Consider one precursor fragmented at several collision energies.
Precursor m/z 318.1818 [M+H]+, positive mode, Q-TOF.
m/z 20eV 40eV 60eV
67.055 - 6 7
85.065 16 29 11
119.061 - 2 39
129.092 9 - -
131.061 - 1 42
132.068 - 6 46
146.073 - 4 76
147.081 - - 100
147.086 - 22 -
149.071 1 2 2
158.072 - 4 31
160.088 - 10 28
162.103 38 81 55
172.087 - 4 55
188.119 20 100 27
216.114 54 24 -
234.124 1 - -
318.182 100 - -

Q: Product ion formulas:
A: 216.114 C12H14N3O+, 188.119 C11H14N3+, 172.087 C10H10N3+, 162.103 C9H12N3+, 160.088 C9H10N3+, 158.072 C9H8N3+, 146.073 C8H8N3+, 132.068 C8H8N2+
Q: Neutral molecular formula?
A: C17H23N3O3
Q: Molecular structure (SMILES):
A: O1CCCC1COC(C)C(=O)N(C)c1nc2ccccc2n1C
